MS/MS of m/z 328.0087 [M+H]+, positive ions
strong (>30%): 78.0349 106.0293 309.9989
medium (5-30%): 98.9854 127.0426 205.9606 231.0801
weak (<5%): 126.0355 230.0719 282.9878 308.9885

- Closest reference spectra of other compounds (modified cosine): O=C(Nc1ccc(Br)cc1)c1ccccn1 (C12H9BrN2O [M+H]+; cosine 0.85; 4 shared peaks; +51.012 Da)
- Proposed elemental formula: C15H10BrN3O
- Parent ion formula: C15H11BrN3O+
- Note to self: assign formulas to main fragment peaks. 309.9989 C15H9BrN3+, 205.9606 C9H5BrN+, 127.0426 C9H5N+, 106.0293 C6H4NO+, 78.0349 C5H4N+
- Does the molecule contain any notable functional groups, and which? amide, benzene ring, pyridine, aryl bromide
- SMILES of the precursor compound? O=C(Nc1ccc(Br)c2cccnc12)c1cccnc1
- What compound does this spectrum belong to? N-(5-bromoquinolin-8-yl)pyridine-3-carboxamide
- Which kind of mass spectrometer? Bruker timsTOF Pro 2
- Energy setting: 40 eV
- Collision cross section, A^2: 162.9
